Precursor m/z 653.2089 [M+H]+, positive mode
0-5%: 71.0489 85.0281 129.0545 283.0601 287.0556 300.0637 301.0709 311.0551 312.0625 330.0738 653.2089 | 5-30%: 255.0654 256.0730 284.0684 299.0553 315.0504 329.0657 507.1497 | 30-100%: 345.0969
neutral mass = 652.2003
formula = C30H36O16
fragments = 507.1497 C24H27O12+; 345.0969 C18H17O7+; 329.0657 C17H13O7+; 315.0504 C16H11O7+; 311.0551 C17H11O6+; 299.0553 C16H11O6+; 284.0684 C16H12O5+; 85.0281 C4H5O2+
class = Flavonoid glycosides
groups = phenol; alcohol; methoxy; glycoside; benzene ring
smiles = c1(=O)cc(-c2cc(OC)c(OC)c(OC)c2)oc2cc(OC3OC(COC4OC(C)C(O)C(O)C4O)C(O)C(O)C3O)cc(O)c12
instrument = Orbitrap ID-X
collision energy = merged NCE 15/20/30/60
